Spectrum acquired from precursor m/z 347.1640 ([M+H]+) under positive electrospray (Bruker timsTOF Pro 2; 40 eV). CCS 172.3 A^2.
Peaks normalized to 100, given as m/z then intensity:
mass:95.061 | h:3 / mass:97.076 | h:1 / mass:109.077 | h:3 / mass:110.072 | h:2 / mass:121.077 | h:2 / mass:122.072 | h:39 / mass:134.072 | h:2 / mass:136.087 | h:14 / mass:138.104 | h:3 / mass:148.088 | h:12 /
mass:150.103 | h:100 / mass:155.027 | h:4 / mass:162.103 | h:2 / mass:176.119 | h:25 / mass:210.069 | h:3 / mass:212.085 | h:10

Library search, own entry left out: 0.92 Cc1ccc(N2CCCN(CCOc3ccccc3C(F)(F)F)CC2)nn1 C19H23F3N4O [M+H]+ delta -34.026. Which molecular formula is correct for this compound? C18H23ClN4O. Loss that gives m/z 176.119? C8H10ClNO. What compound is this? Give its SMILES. Cc1ccc(N2CCCN(CCOc3ccccc3Cl)CC2)nn1. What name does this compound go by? 1-[2-(2-chlorophenoxy)ethyl]-4-(6-methylpyridazin-3-yl)-1,4-diazepane.
